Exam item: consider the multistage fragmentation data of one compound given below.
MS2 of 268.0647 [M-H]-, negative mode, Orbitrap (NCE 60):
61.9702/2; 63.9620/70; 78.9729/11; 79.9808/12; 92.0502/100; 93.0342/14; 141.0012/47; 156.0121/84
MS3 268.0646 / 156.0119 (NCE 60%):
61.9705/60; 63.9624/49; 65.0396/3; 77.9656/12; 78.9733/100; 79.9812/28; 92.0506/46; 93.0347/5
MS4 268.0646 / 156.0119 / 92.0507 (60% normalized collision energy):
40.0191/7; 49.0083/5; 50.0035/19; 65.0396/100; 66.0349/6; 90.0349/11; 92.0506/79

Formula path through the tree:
C12H14NO4S-, minus C6H8O2 gives C6H6NO2S-, minus O2S gives C6H6N-
Q: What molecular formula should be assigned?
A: C12H15NO4S
Q: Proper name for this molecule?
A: 1-[(phenylsulfonyl)amino]cyclopentanecarboxylic acid
Q: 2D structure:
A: O=C(O)C1(NS(=O)(=O)c2ccccc2)CCCC1
